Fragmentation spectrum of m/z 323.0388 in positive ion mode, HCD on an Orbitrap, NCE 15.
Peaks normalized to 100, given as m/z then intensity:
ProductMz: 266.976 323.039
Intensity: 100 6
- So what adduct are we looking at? [M+H]+
- Composition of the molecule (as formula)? C14H15BrN2O2
- Annotated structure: c1nc2ccc(Br)cc2cc1NC(=O)OC(C)(C)C
